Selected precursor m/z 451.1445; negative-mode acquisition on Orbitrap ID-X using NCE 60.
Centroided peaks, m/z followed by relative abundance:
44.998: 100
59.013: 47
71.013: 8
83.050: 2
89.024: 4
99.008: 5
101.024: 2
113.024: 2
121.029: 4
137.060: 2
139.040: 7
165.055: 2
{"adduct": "[M+HCOO]-", "formula": "C17H26O11", "precursor_ion": "C18H27O13-", "fragments": "71.013 C3H3O2-, 59.013 C2H3O2-, 44.998 CHO2-", "diagnostic_ions": "59.013 = acetate or sugar cross-ring ion", "class": "Lipids and lipid-like molecules > Prenol lipids > Terpene glycosides", "name": "8-O-Acetylharpagide", "smiles": "CC(=O)OC1(C)CC(O)C2(O)C=COC(OC3OC(CO)C(O)C(O)C3O)C12"}
